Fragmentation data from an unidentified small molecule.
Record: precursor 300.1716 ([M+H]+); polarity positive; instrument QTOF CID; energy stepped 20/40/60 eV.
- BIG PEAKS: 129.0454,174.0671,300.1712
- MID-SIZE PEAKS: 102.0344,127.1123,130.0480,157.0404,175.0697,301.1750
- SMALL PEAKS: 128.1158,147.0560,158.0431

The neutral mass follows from [M+H]+ as 300.1716 - 1.0073 = 299.1643 Da.
There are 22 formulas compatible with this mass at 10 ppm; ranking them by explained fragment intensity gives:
C17H21N3O2 +3.2 ppm, 88%
C8H23FN7O2P +2.8 ppm, 47%
C12H22ClN7 +6.0 ppm, 29%
C10H18FN9O +8.3 ppm, 15%
C12H21F4N3O +7.5 ppm, 10%
Fragment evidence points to C17H21N3O2; deviation +3.2 ppm, 9 rings plus double bonds.
Given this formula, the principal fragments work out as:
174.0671 C9H8N3O+, loss of C8H14O
157.0404 C9H5N2O+, loss of C8H17NO
129.0454 C8H5N2+, loss of C9H17NO2
127.1123 C8H15O+, loss of C9H7N3O
Suggested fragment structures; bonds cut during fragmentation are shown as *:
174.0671 *NC(=O)c1nccc2cccnc12
157.0404 *C(=O)c1nccc2cccnc12
129.0454 *c1nccc2cccnc12
127.1123 *C(C)(C)C1CCCCO1
Everything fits CC(C)(NC(=O)c1nccc2cccnc12)C1CCCCO1, a C17H21N3O2 molecule.
